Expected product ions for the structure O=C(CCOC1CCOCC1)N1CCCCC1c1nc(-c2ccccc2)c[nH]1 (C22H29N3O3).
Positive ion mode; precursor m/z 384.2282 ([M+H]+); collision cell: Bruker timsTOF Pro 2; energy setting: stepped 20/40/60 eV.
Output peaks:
  84.081 Th / 0.145 (C5H10N+)
  118.066 Th / 0.063 (C8H8N+)
  145.077 Th / 0.293 (C9H9N2+)
  157.076 Th / 0.044 (C10H9N2+)
  159.092 Th / 0.159 (C10H11N2+)
  183.092 Th / 0.052 (C12H11N2+)
  211.124 Th / 0.294 (C14H15N2+)
  228.150 Th / 0.103 (C14H18N3+)
  240.153 Th / 0.039
  282.161 Th / 0.165 (C17H20N3O+)
  300.171 Th / 0.082 (C17H22N3O2+)
  384.229 Th / 1.000 (C22H30N3O3+)
